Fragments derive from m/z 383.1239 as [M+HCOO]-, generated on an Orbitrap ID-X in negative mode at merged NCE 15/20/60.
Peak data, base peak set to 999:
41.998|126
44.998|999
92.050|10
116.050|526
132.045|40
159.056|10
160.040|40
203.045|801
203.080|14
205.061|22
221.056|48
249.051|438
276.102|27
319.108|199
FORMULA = C19H18N2O4
GROUPS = amide; lactam; ketone; alcohol; benzene ring
SMILES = CC(C(=O)c1ccccc1)C1(O)C(=O)N(CC(N)=O)c2ccccc21
NAME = 2-[3-hydroxy-2-oxo-3-(1-oxo-1-phenylpropan-2-yl)-2,3-dihydro-1H-indol-1-yl]acetamide
